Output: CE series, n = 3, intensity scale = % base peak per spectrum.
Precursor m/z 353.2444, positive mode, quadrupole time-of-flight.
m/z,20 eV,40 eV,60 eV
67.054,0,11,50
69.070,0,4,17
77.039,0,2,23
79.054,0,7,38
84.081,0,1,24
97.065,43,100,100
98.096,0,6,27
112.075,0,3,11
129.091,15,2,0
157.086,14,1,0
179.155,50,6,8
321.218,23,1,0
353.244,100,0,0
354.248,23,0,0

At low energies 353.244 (C19H33N2O4+) dominates the spectrum; 97.065 (C6H9O+) does so at high energies.
Q: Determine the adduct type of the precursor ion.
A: [M+H]+
Q: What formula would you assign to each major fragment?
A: 321.218 C18H29N2O3+, 179.155 C11H19N2+, 157.086 C8H13O3+, 129.091 C7H13O2+, 112.075 C6H10NO+, 98.096 C6H12N+, 97.065 C6H9O+, 84.081 C5H10N+
Q: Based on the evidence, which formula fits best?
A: C19H32N2O4
Q: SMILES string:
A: COCC1(C(=O)N2CCC(CN3CCCCC3=O)CC2)CCOCC1
Q: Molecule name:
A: 1-({1-[4-(methoxymethyl)oxane-4-carbonyl]piperidin-4-yl}methyl)piperidin-2-one
